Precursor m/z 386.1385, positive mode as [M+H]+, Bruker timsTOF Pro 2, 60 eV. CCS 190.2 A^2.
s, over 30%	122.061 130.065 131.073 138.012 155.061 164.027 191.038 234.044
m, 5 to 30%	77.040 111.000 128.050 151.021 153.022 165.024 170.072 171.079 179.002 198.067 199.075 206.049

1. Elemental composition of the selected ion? C19H21ClN5O2+
2. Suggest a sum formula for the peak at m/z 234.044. C11H9ClN3O+
3. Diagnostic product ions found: 77.040 = phenyl
4. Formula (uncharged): C19H20ClN5O2
5. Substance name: 3-[1-(2-chlorophenyl)-4-methyl-1H-pyrazol-3-yl]-1-[(6-methoxypyridin-2-yl)methyl]-1-methylurea
6. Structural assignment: COc1cccc(CN(C)C(=O)Nc2nn(-c3ccccc3Cl)cc2C)n1
